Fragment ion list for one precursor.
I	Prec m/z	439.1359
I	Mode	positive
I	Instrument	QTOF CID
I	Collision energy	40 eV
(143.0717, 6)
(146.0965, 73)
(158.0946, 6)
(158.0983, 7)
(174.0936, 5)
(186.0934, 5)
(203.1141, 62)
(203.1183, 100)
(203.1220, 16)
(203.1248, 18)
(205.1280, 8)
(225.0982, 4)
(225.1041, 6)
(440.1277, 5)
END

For [M+Na]+ the neutral molecule weighs 439.1359 - 22.9892 = 416.1467.
Entry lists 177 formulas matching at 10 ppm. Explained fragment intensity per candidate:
C14H19F3N10S 0.0 ppm, 99%
C16H17FN10O3 -0.6 ppm, 99%
C16H22F6N4S -0.6 ppm, 99%
C21H19F3N4O2 +1.6 ppm, 99%
C19H16N10O2 +2.2 ppm, 99%
Candidates C21H19F3N4O2 and C19H16N10O2 share identical fragment coverage; final call C21H19F3N4O2 (+1.6 ppm, RDBE 13).
Explained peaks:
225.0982 C12H14N2NaO+, loss of C9H5F3N2O
203.1183 C12H15N2O+, loss of C9H4F3N2NaO
146.0965 C10H12N+, loss of C11H7F3N3NaO2
Annotation: NC(=O)C1(c2ccccc2)CCN(Cc2nc(-c3cccc(C(F)(F)F)c3)no2)C1, C21H19F3N4O2
FYI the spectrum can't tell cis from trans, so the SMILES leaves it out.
